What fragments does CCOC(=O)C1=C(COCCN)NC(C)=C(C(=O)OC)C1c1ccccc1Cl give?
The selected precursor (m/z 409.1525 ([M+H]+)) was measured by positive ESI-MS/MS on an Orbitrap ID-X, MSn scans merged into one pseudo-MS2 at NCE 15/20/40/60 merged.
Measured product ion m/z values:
DOMINANT: 238.0626 [C12H13ClNO2+],206.0366 [C11H9ClNO+],294.0889 [C15H17ClNO3+]
INTERMEDIATE: 149.0151,220.0523 [C12H11ClNO+],165.0101,137.0152,142.0650 [C10H8N+],102.0463,170.0600 [C11H8NO+],143.0729 [C10H9N+],178.0418 [C10H9ClN+],42.0339 [C2H4N+],44.0494 [C2H6N+],115.0541,75.0228 [C6H3+],248.0470 [C13H11ClNO2+],176.0342,208.0603 [C10H10NO4+]
MINOR: 184.0756 [C12H10NO+]
